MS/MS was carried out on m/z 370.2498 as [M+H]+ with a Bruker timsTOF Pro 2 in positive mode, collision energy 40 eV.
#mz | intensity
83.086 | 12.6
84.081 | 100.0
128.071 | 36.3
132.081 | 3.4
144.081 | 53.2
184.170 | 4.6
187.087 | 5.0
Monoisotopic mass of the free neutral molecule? 369.2416. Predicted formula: C22H31N3O2. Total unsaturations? 9. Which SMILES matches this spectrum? O=C(NCCc1c[nH]c2ccccc12)N1CCC(OCC2CCCC2)CC1.
